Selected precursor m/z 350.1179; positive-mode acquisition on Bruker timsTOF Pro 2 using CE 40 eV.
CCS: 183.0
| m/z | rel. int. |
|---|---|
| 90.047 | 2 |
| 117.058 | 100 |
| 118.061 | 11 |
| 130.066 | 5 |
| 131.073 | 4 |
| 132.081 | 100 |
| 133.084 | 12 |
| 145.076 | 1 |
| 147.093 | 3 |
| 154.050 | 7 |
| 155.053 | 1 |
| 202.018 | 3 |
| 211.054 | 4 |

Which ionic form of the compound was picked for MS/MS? [M+H]+
What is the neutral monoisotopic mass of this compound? 349.1096
Which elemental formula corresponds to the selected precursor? C16H20N3O4S+
Fragment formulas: 132.081 C9H10N+, 130.066 C9H8N+, 117.058 C8H7N+
Fragment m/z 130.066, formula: C9H8N+
Seeing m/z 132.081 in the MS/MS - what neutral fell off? C7H10N2O4S
Molecular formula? C16H19N3O4S
Unsaturation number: 9
Functional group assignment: ester, methoxy, sulfonamide, pyridine
Structure, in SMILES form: COC(=O)c1cc(S(=O)(=O)NCC2(c3ccccn3)CC2)cn1C
Structure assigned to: methyl 1-methyl-4-({[1-(pyridin-2-yl)cyclopropyl]methyl}sulfamoyl)-1H-pyrrole-2-carboxylate
